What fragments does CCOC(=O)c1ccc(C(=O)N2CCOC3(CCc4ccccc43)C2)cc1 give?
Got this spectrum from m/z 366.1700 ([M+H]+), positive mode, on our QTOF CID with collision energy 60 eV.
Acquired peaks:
strong: 149.0238; 129.0703; 128.0628; 121.0291 | medium: 177.0562; 127.0551; 103.0186; 93.0344; 75.0240 | weak: 158.0969; 139.0394
